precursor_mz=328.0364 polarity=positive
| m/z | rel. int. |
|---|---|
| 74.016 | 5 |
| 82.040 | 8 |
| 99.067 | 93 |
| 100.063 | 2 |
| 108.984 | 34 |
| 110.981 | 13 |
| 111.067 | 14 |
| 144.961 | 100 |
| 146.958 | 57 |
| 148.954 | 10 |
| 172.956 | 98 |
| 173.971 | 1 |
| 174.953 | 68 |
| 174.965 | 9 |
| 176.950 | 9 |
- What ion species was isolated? [M+H]+
- What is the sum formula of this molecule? C12H11Cl2N5O2
- Which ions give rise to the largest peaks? 172.956 C7H3Cl2O+; 144.961 C6H3Cl2+; 111.067 C4H7N4+; 108.984 C6H2Cl+; 99.067 C3H7N4+
- Anyone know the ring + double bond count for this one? 9
- Deduced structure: Cc1nc(NC(=O)CNC(=O)c2ccc(Cl)cc2Cl)n[nH]1
- Instrument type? Bruker timsTOF Pro 2
- CE: 60 eV
- CCS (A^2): 175.4
